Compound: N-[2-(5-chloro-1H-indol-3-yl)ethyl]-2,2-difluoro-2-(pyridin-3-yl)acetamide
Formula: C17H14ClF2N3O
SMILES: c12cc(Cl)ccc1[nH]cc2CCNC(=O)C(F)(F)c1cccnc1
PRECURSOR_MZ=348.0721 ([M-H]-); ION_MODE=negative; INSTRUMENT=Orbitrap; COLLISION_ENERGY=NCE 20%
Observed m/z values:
S (> 30 %): 171.0368 219.0323 [C11H8ClN2O-] 348.0715 [C17H13ClF2N3O-]. M (5–30 %): 41.9981 [CNO-] 128.0312 [C6H4F2N-] 151.0307. W (≤ 5 %): 328.0656 [C17H12ClFN3O-].
